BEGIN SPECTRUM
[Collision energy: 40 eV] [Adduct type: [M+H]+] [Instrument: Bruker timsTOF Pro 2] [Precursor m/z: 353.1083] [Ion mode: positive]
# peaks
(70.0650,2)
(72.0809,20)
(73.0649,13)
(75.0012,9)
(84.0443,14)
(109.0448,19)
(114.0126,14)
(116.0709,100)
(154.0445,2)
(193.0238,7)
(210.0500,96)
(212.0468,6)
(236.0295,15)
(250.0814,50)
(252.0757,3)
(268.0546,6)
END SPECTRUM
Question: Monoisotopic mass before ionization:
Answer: 352.1005
Question: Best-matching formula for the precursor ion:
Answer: C15H18FN4O3S+
Question: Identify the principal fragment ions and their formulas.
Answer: 250.0814 C12H13FN3S+; 236.0295 C10H7FN3OS+; 210.0500 C9H9FN3S+; 116.0709 C5H10NO2+; 114.0126 C3H4N3S+; 109.0448 C7H6F+; 84.0443 C4H6NO+; 72.0809 C4H10N+
Question: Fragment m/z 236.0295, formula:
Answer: C10H7FN3OS+
Question: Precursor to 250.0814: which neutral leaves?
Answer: C3H5NO3
Question: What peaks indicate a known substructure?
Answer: 109.0448 = fluorobenzyl
Question: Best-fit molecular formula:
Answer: C15H17FN4O3S
Question: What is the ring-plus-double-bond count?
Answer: 9
Question: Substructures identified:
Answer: amide, methoxy, carbamate, benzene ring, aryl fluoride
Question: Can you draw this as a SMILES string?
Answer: COC(=O)NC(C)(C)C(=O)Nc1nnc(Cc2ccc(F)cc2)s1
